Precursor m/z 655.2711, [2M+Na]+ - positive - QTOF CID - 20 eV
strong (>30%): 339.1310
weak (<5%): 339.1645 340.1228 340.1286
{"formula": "C15H19F3N2O2", "precursor_ion": "C30H38F6N4NaO4+"}
